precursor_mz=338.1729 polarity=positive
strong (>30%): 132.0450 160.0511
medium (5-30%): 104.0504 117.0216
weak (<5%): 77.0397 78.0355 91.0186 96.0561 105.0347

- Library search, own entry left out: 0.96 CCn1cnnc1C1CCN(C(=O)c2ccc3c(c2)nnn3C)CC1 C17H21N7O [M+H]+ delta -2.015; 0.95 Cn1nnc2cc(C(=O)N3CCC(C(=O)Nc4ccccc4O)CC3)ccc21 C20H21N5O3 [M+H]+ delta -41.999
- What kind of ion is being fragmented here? [M+H]+
- Formula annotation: C17H19N7O
- What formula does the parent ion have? C17H20N7O+
- Assign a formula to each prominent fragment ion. 160.0511 C8H6N3O+, 96.0561 C4H6N3+
- Report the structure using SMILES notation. Cn1nnc2cc(C(=O)N3CCC(Nc4cccnn4)CC3)ccc21
- Instrument: Bruker timsTOF Pro 2
- CE: 40 eV
- Collision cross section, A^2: 201.8
